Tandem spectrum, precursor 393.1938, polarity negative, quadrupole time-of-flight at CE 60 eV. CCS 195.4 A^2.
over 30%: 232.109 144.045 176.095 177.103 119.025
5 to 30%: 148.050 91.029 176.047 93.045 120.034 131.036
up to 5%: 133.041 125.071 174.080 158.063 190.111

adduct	[M-H]-
formula	C22H26N4O3
groups	amide, methoxy, benzene ring, pyridine, indole
smiles	COc1ccc2[nH]cc(CCNC(=O)c3ccc(NC(=O)C(C)(C)C)nc3)c2c1
